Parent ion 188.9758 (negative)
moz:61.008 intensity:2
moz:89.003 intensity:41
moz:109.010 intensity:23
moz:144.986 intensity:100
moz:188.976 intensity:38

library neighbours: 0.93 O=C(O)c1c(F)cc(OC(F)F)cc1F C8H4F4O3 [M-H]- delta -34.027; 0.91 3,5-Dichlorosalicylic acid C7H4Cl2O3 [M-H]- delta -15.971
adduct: [M-H]-
candidate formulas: C5H6ClF3S (0.0 ppm), C6H4FO4P (-0.2 ppm), C7H4ClFO3 (-1.2 ppm), C5F2N2O4 (+2.4 ppm), C10H3ClO2 (+4.8 ppm)
formula: C7H4ClFO3
precursor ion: C7H3ClFO3-
neutral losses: CO2 (carbon dioxide) to 144.986
smiles: O=C(O)c1cc(F)cc(Cl)c1O
instrument: Orbitrap ID-X
collision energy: stepped or merged NCE 20/30/60
